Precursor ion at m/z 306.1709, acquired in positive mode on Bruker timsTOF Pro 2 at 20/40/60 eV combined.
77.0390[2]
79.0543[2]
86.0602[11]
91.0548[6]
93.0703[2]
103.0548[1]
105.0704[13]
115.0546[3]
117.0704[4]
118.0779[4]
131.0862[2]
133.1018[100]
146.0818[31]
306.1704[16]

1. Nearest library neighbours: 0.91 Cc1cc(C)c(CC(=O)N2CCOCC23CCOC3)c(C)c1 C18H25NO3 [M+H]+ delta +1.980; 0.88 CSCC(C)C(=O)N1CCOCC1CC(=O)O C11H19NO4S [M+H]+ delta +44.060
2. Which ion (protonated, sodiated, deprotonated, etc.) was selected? [M+H]+
3. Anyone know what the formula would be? C17H23NO4
4. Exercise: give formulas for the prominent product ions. 146.0818 C6H12NO3+, 133.1018 C10H13+, 105.0704 C8H9+, 91.0548 C7H7+, 86.0602 C4H8NO+
5. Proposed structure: COC(=O)C1CN(C(=O)Cc2c(C)cc(C)cc2C)CCO1
